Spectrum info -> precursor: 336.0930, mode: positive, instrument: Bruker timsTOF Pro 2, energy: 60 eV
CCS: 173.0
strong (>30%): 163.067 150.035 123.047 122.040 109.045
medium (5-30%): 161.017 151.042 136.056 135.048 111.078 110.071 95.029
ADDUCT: [M+H]+
FORMULA: C14H14FN5O2S
SMILES: CCc1nc(CS(=O)(=O)c2nccn2-c2cccc(F)c2)n[nH]1
NAME: 5-ethyl-3-({[1-(3-fluorophenyl)-1H-imidazol-2-yl]sulfonyl}methyl)-1H-1,2,4-triazole
